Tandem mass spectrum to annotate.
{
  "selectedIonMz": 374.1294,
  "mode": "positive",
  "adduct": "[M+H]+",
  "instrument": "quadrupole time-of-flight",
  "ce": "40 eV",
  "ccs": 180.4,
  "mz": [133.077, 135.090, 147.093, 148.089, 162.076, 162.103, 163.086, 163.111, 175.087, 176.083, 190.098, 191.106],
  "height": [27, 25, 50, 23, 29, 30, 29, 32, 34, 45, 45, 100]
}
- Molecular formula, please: C17H19N5O3S
- What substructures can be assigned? amide, nitrile, sulfonamide, benzene ring, piperidine, pyrazole
- Structure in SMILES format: N1(S(=O)(=O)c2ccccc2C#N)CCCC(c2nn(C)cc2C(N)=O)C1
